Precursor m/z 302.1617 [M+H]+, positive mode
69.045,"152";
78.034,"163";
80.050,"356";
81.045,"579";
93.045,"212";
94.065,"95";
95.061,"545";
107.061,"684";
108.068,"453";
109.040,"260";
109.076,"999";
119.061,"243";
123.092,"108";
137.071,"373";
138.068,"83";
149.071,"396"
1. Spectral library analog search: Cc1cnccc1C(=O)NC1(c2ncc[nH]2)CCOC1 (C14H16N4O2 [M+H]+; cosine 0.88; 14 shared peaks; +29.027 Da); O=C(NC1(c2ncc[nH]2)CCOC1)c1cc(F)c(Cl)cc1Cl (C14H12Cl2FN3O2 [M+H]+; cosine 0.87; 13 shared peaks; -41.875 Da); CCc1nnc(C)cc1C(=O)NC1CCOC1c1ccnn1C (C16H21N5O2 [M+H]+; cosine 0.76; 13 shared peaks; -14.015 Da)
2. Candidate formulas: C9H25Cl2N7 (-1.4 ppm), C15H19N5O2 (+1.8 ppm), C11H24FNO7 (+2.5 ppm), C12H25F2NO3S (+7.0 ppm), C12H23N5O2S (-9.4 ppm); 23 CHNOPSFCl formulas within 10 ppm
3. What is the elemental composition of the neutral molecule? C15H19N5O2
4. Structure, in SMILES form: Cn1nc(C(=O)NC2(c3ncc[nH]3)CCOC2)cc1C1CC1
5. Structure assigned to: 5-cyclopropyl-N-[3-(1H-imidazol-2-yl)oxolan-3-yl]-1-methyl-1H-pyrazole-3-carboxamide
6. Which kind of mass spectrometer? Bruker timsTOF Pro 2
7. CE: 60 eV
8. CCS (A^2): 178.4
